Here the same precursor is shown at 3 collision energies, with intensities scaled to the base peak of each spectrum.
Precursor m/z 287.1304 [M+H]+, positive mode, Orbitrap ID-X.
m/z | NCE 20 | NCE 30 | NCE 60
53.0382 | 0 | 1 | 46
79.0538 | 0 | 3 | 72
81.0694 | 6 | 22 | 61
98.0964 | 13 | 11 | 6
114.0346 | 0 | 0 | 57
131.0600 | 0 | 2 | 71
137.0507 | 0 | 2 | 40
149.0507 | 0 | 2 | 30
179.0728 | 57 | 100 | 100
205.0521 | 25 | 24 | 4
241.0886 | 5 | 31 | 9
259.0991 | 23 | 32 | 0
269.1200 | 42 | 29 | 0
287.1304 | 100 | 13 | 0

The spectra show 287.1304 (C15H16FN4O+) as the strongest signal at low energy, with 179.0728 (C8H8FN4+) taking its place at high energy.
FRAGMENTS: 269.1200 C15H14FN4+; 259.0991 C13H12FN4O+; 241.0886 C13H10FN4+; 205.0521 C9H6FN4O+; 179.0728 C8H8FN4+; 98.0964 C6H12N+; 81.0694 C6H9+; 79.0538 C6H7+
FORMULA: C15H15FN4O
SMILES: O=C(Nc1ccn(-c2ncccc2F)n1)C1CC12CCC2
